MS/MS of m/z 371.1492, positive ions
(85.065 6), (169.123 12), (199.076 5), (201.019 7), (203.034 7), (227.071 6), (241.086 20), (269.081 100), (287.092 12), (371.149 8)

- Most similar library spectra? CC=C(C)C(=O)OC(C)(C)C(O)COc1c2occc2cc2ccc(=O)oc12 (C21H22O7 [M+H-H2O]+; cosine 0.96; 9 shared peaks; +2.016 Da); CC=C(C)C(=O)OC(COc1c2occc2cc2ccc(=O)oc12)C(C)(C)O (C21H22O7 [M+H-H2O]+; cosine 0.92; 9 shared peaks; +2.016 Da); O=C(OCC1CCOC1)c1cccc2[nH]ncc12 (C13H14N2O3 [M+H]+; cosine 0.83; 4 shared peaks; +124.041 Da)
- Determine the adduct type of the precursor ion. [M+H-H2O]+
- Anyone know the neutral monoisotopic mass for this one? 388.1522
- Formulas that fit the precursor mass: C17H29ClN4S2 (+0.7 ppm), C21H24O7 (+0.7 ppm), C14H24N6O5S (-1.0 ppm), C11H22F2N6O7 (+1.8 ppm); 59 CHNOPSFCl formulas within 5 ppm
- Determine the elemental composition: C21H24O7
- Structure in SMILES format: CC(C)CC(=O)OC(COc1c2occc2cc2ccc(=O)oc12)C(C)(C)O
- Name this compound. Heraclenol 2'-O-isovalerate
- MS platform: Orbitrap ID-X
- Which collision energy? 15% (normalized)
